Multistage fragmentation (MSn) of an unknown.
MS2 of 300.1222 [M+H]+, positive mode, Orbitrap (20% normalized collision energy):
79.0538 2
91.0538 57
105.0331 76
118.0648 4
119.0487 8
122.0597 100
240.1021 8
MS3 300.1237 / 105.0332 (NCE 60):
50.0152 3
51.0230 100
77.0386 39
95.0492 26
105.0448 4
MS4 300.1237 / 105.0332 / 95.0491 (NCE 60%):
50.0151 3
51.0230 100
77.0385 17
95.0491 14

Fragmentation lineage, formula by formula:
C17H18NO4+, minus C10H13NO3 gives C7H5O+
Q: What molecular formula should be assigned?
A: C17H17NO4
Q: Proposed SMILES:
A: C(=O)(OC)C(O)C(NC(=O)c1ccccc1)c1ccccc1
